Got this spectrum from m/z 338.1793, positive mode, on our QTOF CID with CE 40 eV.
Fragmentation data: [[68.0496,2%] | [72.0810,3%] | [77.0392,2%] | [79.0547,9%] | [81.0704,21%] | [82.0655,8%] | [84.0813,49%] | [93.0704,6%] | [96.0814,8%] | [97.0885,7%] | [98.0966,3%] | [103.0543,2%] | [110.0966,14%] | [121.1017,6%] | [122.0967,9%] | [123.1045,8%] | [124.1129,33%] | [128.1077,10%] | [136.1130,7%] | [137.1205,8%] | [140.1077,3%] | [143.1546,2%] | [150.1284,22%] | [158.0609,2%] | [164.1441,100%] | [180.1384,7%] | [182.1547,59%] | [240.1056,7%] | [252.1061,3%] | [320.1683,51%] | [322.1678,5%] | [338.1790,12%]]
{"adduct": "[M+H]+", "neutral_mass": "337.1712", "precursor_ion": "C18H28NO3S+", "fragments": "320.1683 C18H26NO2S+, 182.1547 C11H20NO+, 164.1441 C11H18N+, 124.1129 C8H14N+, 84.0813 C5H10N+", "neutral_losses": "H2O (water) to 320.1683", "diagnostic_ions": "84.0813 = tetrahydropyridinium (piperidine type)", "formula": "C18H27NO3S", "rdbe": "6", "groups": "sulfone; alcohol; tertiary amine; benzene ring; piperidine", "smiles": "Cc1ccc(S(=O)(=O)C2CCN(C3CCCCC3O)CC2)cc1", "name": "rac-(1R,2R)-2-[4-(4-methylbenzenesulfonyl)piperidin-1-yl]cyclohexan-1-ol"}
